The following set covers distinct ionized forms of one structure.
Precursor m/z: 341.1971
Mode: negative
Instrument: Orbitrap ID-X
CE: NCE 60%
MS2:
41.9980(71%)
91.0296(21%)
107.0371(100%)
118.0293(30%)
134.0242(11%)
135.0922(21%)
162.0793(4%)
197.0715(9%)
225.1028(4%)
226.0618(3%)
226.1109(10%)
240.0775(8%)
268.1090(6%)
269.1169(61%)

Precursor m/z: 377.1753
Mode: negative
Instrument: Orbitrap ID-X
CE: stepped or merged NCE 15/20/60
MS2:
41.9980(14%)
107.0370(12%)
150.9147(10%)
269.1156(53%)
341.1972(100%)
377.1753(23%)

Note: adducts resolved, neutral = 342.2044 from 341.1971 as [M-H]-; 342.2059 from 377.1753 as [M+Cl]-.
formula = C19H26N4O2
fragments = from the [M+Cl]- precursor, 341.1972 C19H25N4O2-; 41.9980 CNO-
smiles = CN(C)CCOc1ccc(NC(=O)c2n[nH]c3c2CCCCC3)cc1
